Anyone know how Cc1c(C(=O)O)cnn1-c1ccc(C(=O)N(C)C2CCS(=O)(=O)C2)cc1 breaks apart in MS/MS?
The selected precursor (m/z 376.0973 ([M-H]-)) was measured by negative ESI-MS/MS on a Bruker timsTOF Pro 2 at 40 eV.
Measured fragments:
strong (>30%): 149.0724 157.0774 214.0990 240.1139 332.1083
medium (5-30%): 63.9628 64.9701 90.9861 92.0508 175.0870 267.0820
weak (<5%): 156.0712
Ion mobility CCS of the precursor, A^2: 206.6
